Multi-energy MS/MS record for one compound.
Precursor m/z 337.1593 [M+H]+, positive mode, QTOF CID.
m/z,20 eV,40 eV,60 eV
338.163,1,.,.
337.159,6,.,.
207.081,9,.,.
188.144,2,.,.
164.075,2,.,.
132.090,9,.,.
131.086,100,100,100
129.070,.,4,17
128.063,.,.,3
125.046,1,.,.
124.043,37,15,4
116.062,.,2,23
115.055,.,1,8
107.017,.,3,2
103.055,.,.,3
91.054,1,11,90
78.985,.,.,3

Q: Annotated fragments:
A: 131.086 C10H11+, 129.070 C10H9+, 124.043 C3H10NO2S+, 116.062 C9H8+, 91.054 C7H7+
Q: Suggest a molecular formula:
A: C17H24N2O3S
Q: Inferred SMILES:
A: CS(=O)(=O)CCNC(=O)N(C1CC1)C1CCCc2ccccc21
Q: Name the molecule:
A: 1-cyclopropyl-3-(2-methanesulfonylethyl)-1-(1,2,3,4-tetrahydronaphthalen-1-yl)urea
